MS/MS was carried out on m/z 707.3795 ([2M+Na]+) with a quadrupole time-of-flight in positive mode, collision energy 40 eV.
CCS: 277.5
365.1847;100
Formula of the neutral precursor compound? C20H26N2O3. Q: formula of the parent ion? C40H52N4NaO6+.
